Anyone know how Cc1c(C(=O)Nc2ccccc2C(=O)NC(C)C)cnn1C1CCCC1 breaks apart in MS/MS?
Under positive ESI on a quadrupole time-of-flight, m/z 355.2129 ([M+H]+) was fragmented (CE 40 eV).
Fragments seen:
| m/z | rel. int. | ion |
|---|---|---|
| 109.041 | 100 | C5H5N2O+ |
| 146.024 | 25 | C8H4NO2+ |
| 225.061 | 11 |  |
| 228.078 | 36 | C12H10N3O2+ |
| 284.164 | 10 |  |
